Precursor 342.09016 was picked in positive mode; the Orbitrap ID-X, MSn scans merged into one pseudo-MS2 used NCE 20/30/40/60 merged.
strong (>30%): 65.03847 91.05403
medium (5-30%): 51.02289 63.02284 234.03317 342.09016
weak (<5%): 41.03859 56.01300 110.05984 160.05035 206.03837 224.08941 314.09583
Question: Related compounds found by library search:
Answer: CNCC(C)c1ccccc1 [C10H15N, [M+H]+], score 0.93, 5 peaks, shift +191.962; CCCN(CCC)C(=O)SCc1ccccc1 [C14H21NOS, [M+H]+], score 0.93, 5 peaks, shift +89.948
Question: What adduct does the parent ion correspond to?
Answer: [M+H]+
Question: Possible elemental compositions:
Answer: C12H22Cl2N3O2P (+0.6 ppm), C17H15N3O3S (-1.6 ppm), C12H15F4N3O2S (+2.3 ppm), C9H17ClFN7O2S (-2.4 ppm); 45 CHNOPSFCl formulas within 5 ppm
Question: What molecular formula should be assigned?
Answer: C17H15N3O3S
Question: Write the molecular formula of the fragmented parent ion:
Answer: C17H16N3O3S+
Question: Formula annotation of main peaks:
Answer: 234.03317 C10H8N3O2S+, 91.05403 C7H7+
Question: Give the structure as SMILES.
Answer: O=c1nc(SCC(=O)OCc2ccccc2)nc2cc(C)ccn12
